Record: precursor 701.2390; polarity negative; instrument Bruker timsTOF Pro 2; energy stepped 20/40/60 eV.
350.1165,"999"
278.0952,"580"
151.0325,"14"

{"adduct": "[2M-H]-", "formula": "C18H22ClNO4", "fragments": "350.1165 C18H21ClNO4-, 278.0952 C15H17ClNO2-", "smiles": "O=C(O)CCN(C(=O)C1CC1c1cccc(Cl)c1)C1CCOCC1"}
